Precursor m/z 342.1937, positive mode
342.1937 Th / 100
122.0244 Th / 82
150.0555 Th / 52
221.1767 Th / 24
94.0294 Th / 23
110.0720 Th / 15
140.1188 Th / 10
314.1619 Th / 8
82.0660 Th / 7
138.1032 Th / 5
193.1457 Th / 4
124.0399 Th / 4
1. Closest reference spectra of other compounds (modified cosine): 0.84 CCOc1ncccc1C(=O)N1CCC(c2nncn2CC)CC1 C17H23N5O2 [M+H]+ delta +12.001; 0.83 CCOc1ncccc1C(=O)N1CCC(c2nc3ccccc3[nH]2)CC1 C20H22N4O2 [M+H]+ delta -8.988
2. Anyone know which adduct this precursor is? [M+H]+
3. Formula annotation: C18H23N5O2
4. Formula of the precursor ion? C18H24N5O2+
5. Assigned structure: CCOc1ncccc1C(=O)N1CCC(N(C)c2cccnn2)CC1
6. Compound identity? N-[1-(2-ethoxypyridine-3-carbonyl)piperidin-4-yl]-N-methylpyridazin-3-amine
7. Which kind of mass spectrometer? Bruker timsTOF Pro 2
8. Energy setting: 20/40/60 eV combined
